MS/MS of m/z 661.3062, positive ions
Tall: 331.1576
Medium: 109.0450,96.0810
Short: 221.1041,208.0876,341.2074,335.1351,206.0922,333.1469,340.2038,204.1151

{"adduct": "[2M+H]+", "neutral_mass": "330.1492", "formula": "C17H19FN4O2", "smiles": "O=C(Cc1noc(C23CCC2CNC3)n1)NCc1cccc(F)c1", "instrument": "Bruker timsTOF Pro 2", "collision_energy": "stepped 20/40/60 eV", "ccs": "239.6"}
